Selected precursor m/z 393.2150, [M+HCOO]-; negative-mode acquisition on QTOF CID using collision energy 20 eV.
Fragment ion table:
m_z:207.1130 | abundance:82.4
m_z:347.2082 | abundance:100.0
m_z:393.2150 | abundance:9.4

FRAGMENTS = 347.2082 C18H27N4O3-, 207.1130 C11H15N2O2-
NEUTRAL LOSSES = CH2O2 (formic acid from the adduct) to 347.2082
FORMULA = C18H28N4O3
SMILES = COc1ccccc1CCNC(=O)CNC(=O)NC1CCC(N)CC1
